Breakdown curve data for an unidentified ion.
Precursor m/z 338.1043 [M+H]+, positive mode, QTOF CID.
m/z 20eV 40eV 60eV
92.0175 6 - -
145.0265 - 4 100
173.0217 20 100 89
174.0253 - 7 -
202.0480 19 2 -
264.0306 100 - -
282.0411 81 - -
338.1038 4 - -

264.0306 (C10H9F3NO2S+) is most intense at low collision energy but is overtaken by 145.0265 (C7H4F3+) at high collision energy.
{"fragments": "282.0411 C10H11F3NO3S+, 264.0306 C10H9F3NO2S+, 202.0480 C9H7F3NO+, 173.0217 C8H4F3O+, 145.0265 C7H4F3+", "formula": "C14H18F3NO3S", "smiles": "CC(C)(C)S(=O)(=O)CCNC(=O)c1cccc(C(F)(F)F)c1", "name": "N-[2-(2-methylpropane-2-sulfonyl)ethyl]-3-(trifluoromethyl)benzamide"}
